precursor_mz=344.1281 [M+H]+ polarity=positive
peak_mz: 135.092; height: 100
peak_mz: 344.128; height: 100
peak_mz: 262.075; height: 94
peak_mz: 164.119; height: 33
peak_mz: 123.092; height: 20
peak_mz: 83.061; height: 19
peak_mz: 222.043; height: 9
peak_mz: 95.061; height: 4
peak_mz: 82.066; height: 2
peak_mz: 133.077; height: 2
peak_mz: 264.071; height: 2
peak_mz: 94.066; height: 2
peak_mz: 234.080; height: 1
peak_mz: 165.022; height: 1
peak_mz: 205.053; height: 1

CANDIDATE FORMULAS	C15H23ClN3O2P (-2.4 ppm), C17H18ClN5O (+2.4 ppm), C12H18FN7O2S (-5.4 ppm), C14H18FN3O6 (+8.3 ppm), C11H23Cl2N5O3 (+8.8 ppm); 67 CHNOPSFCl formulas within 10 ppm
FORMULA	C17H18ClN5O
FRAGMENTS	262.075 C13H13ClN3O+; 222.043 C10H9ClN3O+; 164.119 C9H14N3+; 135.092 C8H11N2+; 123.092 C7H11N2+; 95.061 C5H7N2+; 83.061 C4H7N2+
SMILES	Cn1nccc1C1CCCN1CC(=O)Nc1ccc(C#N)c(Cl)c1
INSTRUMENT	Bruker timsTOF Pro 2
COLLISION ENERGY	20 eV
CCS	186.1
